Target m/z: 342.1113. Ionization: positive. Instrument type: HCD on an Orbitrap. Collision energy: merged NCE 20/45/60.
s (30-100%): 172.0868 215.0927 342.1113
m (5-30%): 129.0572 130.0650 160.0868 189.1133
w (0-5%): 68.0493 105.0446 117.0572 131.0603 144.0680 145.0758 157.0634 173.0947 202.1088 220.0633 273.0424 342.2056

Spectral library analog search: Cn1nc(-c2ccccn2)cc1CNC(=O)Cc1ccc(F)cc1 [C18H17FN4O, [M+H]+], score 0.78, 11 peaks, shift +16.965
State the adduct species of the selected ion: [M+H]+
Based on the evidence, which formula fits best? C17H16ClN5O
Fragment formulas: 215.0927 C11H11N4O+, 189.1133 C10H13N4+, 172.0868 C10H10N3+, 160.0868 C9H10N3+
Degrees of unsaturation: 12
What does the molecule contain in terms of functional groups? urea; benzene ring; pyridine; pyrazole; aryl chloride
Putative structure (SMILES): n1(C)nc(-c2ccccn2)cc1CNC(=O)Nc1ccccc1Cl
